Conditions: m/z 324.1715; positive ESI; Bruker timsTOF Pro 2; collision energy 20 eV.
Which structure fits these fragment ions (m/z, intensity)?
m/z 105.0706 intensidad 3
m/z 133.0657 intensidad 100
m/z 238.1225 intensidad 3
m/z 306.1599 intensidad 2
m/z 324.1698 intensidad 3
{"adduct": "[M+H]+", "formula": "C19H21N3O2", "smiles": "Cc1ccc(C(=O)Nc2ccccc2CN2CCNC2=O)c(C)c1"}
